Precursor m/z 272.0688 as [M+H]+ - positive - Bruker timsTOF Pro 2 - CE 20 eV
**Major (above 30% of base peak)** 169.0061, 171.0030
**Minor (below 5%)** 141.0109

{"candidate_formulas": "C12H14ClNO4 (+1.4 ppm), C10H16ClF2NOS (+2.2 ppm), C14H5N7 (+3.2 ppm), C7H15Cl2N5O2 (+4.6 ppm); 30 CHNOPSFCl formulas within 10 ppm", "formula": "C12H14ClNO4", "smiles": "CCN(CC(=O)O)C(=O)c1ccc(Cl)c(OC)c1"}
